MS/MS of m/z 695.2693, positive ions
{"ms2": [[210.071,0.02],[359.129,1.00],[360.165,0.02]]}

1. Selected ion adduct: [2M+Na]+
2. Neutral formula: C16H18F2N4O2
3. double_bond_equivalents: 9
4. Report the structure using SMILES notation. Cc1noc(CCNC(=O)N(Cc2c(F)cccc2F)C2CC2)n1
5. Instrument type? Bruker timsTOF Pro 2
6. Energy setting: 60 eV
7. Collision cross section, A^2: 242.8
